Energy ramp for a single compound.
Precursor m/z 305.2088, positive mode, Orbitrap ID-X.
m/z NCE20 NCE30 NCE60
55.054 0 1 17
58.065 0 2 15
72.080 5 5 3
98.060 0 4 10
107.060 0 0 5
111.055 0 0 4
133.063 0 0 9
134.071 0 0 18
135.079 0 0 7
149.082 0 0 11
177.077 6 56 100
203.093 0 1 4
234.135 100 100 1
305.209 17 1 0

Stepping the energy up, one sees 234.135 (C11H16N5O+) lose its lead to 177.077 (C8H9N4O+).
1. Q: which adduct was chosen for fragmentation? [M+H]+
2. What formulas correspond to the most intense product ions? 234.135 C11H16N5O+, 177.077 C8H9N4O+, 149.082 C7H9N4+, 134.071 C7H8N3+, 58.065 C3H8N+, 55.054 C4H7+
3. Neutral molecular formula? C15H24N6O
4. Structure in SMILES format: CN1CCN(c2nccc(CNC(=O)N3CCCC3)n2)CC1
